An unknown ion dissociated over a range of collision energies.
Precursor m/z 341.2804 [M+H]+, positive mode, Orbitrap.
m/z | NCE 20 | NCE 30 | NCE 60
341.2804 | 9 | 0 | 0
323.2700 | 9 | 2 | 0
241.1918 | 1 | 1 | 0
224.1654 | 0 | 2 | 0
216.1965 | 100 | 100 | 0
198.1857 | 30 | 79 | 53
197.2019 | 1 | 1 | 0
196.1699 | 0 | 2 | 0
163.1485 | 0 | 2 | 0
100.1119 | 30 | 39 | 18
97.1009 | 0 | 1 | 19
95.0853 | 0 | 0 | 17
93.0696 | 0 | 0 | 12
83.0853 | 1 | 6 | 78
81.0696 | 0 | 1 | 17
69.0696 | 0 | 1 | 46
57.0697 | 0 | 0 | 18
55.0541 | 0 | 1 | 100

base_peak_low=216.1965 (C12H26NO2+); base_peak_high=55.0541 (C4H7+)
Fragmentation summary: 216.1965 C12H26NO2+; 198.1857 C12H24NO+; 100.1119 C6H14N+; 97.1009 C7H13+; 95.0853 C7H11+; 93.0696 C7H9+; 83.0853 C6H11+; 81.0696 C6H9+
Which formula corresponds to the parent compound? C19H36N2O3
Best-matching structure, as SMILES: C1CCCCC1NC(=O)NCCCCCCCCCCCC(=O)O
Exam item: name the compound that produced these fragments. CUDA
